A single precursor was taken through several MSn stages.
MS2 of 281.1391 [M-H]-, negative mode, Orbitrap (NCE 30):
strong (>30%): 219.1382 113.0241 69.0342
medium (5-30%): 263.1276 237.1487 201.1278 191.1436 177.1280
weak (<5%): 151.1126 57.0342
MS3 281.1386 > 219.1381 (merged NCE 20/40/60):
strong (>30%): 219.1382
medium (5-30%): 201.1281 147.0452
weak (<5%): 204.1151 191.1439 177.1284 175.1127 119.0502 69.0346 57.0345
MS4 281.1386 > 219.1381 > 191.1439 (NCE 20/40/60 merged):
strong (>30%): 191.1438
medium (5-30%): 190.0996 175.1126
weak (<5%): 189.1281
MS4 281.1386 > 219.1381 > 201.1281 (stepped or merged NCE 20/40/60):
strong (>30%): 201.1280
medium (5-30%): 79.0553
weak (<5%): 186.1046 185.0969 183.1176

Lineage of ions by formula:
C15H21O5- -(CH2O3)-> C14H19O2- -(CO)-> C13H19O-
C15H21O5- -(CH2O3)-> C14H19O2- -(H2O)-> C14H17O-
{"formula": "C15H22O5", "name": "Lactarolide a", "smiles": "CC1(C)CC2C(O)C3=C(CC(C)(O)C2C1)C(=O)OC3O", "reported_from": "Lactarius scrobiculatus, Lactarius pallidus, among others"}
